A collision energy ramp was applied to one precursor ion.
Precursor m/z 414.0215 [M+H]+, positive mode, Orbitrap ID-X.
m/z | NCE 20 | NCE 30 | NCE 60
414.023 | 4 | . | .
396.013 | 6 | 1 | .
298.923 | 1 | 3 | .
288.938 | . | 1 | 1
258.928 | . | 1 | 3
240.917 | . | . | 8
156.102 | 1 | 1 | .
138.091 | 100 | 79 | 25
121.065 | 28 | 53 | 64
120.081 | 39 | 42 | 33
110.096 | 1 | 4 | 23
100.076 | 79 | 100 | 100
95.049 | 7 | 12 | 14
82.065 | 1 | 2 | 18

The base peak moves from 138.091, C8H12NO+, at the lowest energy to 100.076, C5H10NO+, at the highest.
Molecular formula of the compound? C16H17BrClN3O3. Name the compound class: Organoheterocyclic compounds > Diazanaphthalenes > Benzodiazines. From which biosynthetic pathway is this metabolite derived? Alkaloids; Anthranilic acid alkaloids; Quinazoline alkaloids. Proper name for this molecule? Halofuginone. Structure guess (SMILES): O=C(CC1NCCCC1O)Cn1cnc2cc(Br)c(Cl)cc2c1=O.
